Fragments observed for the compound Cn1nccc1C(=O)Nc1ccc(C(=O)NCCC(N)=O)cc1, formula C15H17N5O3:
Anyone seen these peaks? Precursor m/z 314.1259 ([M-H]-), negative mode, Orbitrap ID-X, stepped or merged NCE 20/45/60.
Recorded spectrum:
314.1258;999,161.0349;265,41.9981;196,54.0345;147,81.0453;83,232.0723;71,243.0883;50,58.0294;25
